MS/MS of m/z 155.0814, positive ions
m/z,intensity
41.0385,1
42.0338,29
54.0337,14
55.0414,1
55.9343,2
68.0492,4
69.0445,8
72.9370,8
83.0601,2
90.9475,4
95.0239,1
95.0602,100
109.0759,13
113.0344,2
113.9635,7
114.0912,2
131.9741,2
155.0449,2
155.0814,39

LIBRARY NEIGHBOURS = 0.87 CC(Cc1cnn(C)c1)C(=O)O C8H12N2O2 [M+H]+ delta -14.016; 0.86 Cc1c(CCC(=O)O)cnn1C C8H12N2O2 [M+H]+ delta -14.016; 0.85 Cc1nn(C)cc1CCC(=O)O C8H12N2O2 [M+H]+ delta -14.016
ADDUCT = [M+H]+
CANDIDATE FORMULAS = C7H10N2O2 (-0.7 ppm)
FORMULA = C7H10N2O2
FRAGMENTS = 109.0759 C6H9N2+; 95.0602 C5H7N2+; 69.0445 C3H5N2+
SMILES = Cn1cc(CCC(=O)O)cn1
NAME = 3-(1-methyl-1H-pyrazol-4-yl)propanoic acid
INSTRUMENT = Orbitrap ID-X, MSn scans merged into one pseudo-MS2
COLLISION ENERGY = merged NCE 20/30/40/60
